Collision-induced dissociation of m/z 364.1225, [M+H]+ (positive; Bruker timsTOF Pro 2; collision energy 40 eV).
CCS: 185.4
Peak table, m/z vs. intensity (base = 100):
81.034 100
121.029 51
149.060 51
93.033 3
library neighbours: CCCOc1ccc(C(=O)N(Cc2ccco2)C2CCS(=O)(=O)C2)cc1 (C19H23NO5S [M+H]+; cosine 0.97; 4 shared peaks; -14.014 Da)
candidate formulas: C11H18F5N5OS (0.0 ppm), C17H19FN3O3P (+1.1 ppm), C18H21NO5S (+3.2 ppm), C8H20ClF2N9OS (-4.4 ppm); 94 CHNOPSFCl formulas within 10 ppm
formula: C18H21NO5S
fragments: 149.060 C9H9O2+; 121.029 C7H5O2+; 81.034 C5H5O+
smiles: CCOc1ccc(C(=O)N(Cc2ccco2)C2CCS(=O)(=O)C2)cc1
